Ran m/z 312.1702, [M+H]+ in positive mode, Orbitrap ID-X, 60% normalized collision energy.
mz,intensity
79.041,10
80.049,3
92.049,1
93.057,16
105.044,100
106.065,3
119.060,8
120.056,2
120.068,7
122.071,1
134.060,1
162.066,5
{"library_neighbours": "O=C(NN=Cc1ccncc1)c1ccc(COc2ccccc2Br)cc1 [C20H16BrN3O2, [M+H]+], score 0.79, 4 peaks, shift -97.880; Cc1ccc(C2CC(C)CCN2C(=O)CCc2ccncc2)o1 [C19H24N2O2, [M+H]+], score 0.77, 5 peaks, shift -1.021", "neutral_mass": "311.1634", "candidate_formulas": "C15H25ClF3N (+0.5 ppm), C10H25N5O4S (+0.6 ppm), C18H21N3O2 (-1.5 ppm), C13H21F4N3O (+2.7 ppm), C11H21N9S (-3.7 ppm); 12 CHNOPSFCl formulas within 5 ppm", "formula": "C18H21N3O2", "fragments": "162.066 C8H8N3O+, 105.044 C6H5N2+, 79.041 C5H5N+", "name": "2-(2-tert-butylphenoxy)-N'-(4-pyridinylmethylene)acetohydrazide", "smiles": "CC(C)(C)c1ccccc1OCC(=O)NN=Cc1ccncc1"}
